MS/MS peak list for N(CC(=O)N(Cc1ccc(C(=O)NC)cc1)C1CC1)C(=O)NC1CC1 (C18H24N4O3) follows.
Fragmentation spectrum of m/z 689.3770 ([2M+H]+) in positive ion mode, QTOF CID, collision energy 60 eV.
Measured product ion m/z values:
strong (>30%): 148.0761 [C9H10NO+] 205.1340 [C12H17N2O+] 262.1553 [C14H20N3O2+]
medium (5-30%): 113.0714 [C5H9N2O+] 120.0813 [C8H10N+] 141.0662 [C6H9N2O2+] 177.1029 [C10H13N2O+] 231.1139 [C13H15N2O2+] 288.1345 [C15H18N3O3+]
CCS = 250.6
